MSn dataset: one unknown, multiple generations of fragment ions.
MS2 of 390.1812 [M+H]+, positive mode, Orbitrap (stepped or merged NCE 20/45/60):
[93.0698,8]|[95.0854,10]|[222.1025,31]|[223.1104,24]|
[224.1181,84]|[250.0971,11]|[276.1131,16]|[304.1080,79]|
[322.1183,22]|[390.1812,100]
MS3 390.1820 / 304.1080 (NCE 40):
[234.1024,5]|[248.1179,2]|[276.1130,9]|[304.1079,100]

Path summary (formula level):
C23H24N3O3+, minus C5H10O gives C18H14N3O2+
Predicted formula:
C23H23N3O3
Give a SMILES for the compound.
CC1=CCC(C(=O)O)C(C(=O)Nc2ccc(-c3cn4cccc(C)c4n3)cc2)C1
